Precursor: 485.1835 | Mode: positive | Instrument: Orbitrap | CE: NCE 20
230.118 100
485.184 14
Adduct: [M+H]+
Formula: C27H24N4O5
Fragments: 230.118 C14H16NO2+
Smiles: Cc1oc(-c2ccc(OC(C)C)cc2)nc1Cn1ccn2nc(-c3ccc4c(c3)OCO4)cc2c1=O
